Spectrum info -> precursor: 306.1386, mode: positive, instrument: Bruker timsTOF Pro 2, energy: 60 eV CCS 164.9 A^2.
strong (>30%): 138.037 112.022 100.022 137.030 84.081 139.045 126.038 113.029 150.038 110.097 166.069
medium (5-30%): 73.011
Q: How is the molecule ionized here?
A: [M+H]+
Q: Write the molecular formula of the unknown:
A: C14H19N5OS
Q: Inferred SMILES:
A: Cc1csc(C2CCCCN2C(=O)C(C)n2cncn2)n1
